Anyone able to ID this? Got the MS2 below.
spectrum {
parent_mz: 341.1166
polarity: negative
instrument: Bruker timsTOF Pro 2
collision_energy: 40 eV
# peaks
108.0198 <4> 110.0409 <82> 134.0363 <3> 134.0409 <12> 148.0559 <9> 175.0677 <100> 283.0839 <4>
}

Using [M-H]-, the arithmetic 341.1166 + 1.0073 gives 342.1239 Da for M.
Elemental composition C16H15FN6O2 (-0.5 ppm, RDBE 12), picked from 72 formulas within 10 ppm.
Here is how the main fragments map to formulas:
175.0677 C10H8FN2-, loss of C6H6N4O2
108.0198 C4H2N3O-, loss of C12H12FN3O
Proposed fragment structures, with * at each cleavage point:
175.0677 *c1cc(C)n(-c2ccc(F)cc2)n1
108.0198 *C(=O)Nc1cnn(*)c1
Solution: N-[1-(carbamoylmethyl)-1H-pyrazol-4-yl]-1-(4-fluorophenyl)-5-methyl-1H-pyrazole-3-carboxamide (C16H15FN6O2), SMILES Cc1cc(C(=O)Nc2cnn(CC(N)=O)c2)nn1-c1ccc(F)cc1.
